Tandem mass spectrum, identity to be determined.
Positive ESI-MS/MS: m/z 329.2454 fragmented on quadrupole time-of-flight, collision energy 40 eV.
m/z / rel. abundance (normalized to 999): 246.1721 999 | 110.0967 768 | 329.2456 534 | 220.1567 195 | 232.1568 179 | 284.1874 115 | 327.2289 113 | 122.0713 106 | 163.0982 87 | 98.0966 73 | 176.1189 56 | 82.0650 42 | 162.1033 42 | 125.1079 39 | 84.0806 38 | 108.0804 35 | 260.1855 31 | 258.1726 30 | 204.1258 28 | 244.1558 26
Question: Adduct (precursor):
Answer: [M+H]+
Question: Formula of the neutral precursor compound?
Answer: C18H28N6
Question: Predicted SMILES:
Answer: c1nc(N2CCN3CCCC3C2)cc(N2CCN3CCCC3C2)n1
